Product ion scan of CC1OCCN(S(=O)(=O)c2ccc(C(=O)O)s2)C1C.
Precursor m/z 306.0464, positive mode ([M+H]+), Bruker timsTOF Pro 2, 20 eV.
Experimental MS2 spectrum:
m/z;Relative (%)
71.074;5
72.081;2
84.081;8
98.097;9
110.990;8
114.092;4
115.100;45
130.087;4
190.948;55
192.944;5
233.990;100
235.985;11
306.047;20
